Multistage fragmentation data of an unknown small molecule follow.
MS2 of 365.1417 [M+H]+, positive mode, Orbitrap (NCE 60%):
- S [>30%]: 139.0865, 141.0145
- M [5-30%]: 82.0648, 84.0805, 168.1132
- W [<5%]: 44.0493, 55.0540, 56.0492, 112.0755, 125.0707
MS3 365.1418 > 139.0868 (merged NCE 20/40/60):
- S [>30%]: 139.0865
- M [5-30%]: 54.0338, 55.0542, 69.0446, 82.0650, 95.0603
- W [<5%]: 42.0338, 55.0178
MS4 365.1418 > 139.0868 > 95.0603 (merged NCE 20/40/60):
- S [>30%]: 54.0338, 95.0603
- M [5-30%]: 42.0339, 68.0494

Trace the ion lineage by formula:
C17H19F2N4O3+ -(C10H8F2N2O2)-> C7H11N2O+ -(C2H4O)-> C5H7N2+
1. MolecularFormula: C17H18F2N4O3
2. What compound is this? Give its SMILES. Cc1noc(C2CCCN(C(=O)CNC(=O)c3ccc(F)c(F)c3)C2)n1
